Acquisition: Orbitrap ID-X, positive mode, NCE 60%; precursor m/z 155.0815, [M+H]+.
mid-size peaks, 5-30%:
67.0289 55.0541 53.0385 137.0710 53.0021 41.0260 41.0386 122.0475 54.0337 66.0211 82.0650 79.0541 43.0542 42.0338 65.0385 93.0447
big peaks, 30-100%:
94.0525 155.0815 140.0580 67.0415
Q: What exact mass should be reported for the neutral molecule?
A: 154.0742
Q: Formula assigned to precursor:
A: C7H11N2O2+
Q: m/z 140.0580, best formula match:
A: C6H8N2O2+
Q: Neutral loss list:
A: CH3 (a methyl radical) to 140.0580, H2O (water) to 137.0710, C4H8O2 (C4H8O2) to 67.0289
Q: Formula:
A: C7H10N2O2
Q: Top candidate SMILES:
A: CC(C)c1cc(C(=O)O)n[nH]1
Q: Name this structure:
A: 5-isopropyl-1H-pyrazole-3-carboxylic acid
